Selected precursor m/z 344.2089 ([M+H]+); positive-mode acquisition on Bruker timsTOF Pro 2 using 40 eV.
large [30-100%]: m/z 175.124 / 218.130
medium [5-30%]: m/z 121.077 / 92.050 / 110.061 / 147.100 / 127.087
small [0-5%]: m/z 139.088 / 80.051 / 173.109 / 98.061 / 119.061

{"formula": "C18H25N5O2", "smiles": "Cc1onc(C)c1CNC(=O)NC1CCN(Cc2ccncc2)CC1"}
